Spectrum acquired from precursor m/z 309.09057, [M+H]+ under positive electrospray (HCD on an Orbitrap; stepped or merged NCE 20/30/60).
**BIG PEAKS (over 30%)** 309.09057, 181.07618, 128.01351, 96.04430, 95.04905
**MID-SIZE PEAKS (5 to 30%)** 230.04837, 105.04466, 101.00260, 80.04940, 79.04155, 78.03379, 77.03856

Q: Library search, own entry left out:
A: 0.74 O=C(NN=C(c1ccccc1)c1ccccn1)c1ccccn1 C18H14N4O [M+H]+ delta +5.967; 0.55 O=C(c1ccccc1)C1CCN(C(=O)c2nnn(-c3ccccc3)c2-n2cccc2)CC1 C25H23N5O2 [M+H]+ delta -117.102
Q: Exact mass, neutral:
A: 308.0829
Q: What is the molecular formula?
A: C17H13ClN4
Q: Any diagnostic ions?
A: 77.03856 = phenyl
Q: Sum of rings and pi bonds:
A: 13
Q: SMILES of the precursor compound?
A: N(N=C(c1ccccc1)c1ccccn1)c1ccc(Cl)cn1
Q: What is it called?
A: JIB 04
